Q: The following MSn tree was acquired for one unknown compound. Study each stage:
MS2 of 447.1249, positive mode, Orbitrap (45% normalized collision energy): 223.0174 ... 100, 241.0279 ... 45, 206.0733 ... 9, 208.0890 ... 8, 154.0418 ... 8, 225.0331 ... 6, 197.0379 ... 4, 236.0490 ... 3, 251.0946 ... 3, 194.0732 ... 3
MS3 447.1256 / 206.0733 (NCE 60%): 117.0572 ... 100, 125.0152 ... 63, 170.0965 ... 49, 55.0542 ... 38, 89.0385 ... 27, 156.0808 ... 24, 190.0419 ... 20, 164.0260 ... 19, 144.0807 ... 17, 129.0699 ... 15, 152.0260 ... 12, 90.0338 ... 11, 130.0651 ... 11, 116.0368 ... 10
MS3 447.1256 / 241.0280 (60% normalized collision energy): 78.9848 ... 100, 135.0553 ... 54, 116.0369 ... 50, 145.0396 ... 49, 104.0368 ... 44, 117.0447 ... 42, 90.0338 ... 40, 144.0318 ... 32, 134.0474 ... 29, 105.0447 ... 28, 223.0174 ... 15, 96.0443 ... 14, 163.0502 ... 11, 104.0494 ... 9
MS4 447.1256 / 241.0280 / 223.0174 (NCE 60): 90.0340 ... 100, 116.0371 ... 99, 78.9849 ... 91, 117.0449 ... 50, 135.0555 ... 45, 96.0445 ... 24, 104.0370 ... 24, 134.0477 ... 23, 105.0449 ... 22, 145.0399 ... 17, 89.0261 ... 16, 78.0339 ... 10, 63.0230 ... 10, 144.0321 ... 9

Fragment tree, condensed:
C21H24ClN4O3S+, minus C9H11N3O3S gives C12H13ClN+
What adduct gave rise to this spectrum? [M+H]+. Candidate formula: C21H23ClN4O3S. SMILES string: Cc1ccc(Cl)cc1N1CCC(CNC(=O)c2nc(S(C)(=O)=O)n3ccccc23)C1.
